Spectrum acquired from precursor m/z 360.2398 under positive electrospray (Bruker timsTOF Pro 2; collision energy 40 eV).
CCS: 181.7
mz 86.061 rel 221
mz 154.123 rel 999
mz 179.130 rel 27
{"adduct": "[M+H]+", "formula": "C19H29N5O2", "precursor_ion": "C19H30N5O2+", "groups": "amide; tertiary amine; piperidine; morpholine", "smiles": "O=C(C1COCCN1CC1CCC1)N1CCC(Nc2cccnn2)CC1"}
